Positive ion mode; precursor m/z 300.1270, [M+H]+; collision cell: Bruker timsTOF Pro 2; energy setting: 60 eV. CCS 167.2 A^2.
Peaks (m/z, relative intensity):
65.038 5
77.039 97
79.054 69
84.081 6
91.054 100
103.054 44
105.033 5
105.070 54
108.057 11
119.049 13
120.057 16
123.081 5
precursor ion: C14H22NO4S+
formula: C14H21NO4S
rdbe: 5
smiles: COc1cc(C)c(C)cc1S(=O)(=O)NCC1CCCO1
